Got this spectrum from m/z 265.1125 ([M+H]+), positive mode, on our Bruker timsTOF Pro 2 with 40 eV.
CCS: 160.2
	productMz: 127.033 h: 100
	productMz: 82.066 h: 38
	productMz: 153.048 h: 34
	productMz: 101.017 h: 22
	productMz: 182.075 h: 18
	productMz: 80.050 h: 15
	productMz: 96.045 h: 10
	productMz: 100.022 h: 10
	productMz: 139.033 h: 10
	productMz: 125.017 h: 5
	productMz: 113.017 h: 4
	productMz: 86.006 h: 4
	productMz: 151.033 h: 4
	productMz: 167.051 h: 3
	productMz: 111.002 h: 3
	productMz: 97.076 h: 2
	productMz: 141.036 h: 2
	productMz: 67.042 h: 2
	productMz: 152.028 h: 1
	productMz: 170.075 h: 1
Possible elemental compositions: C9H17FN4O2S (-1.5 ppm), C12H16N4OS (+2.8 ppm), C8H16N4O6 (-6.7 ppm); 21 CHNOPSFCl formulas within 10 ppm. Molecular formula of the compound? C12H16N4OS. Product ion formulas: 153.048 C7H9N2S+, 127.033 C5H7N2S+, 82.066 C5H8N+. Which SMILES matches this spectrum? Cc1cnc(CN2CCN(c3nccs3)CC2)o1. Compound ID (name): 1-[(5-methyl-1,3-oxazol-2-yl)methyl]-4-(1,3-thiazol-2-yl)piperazine.
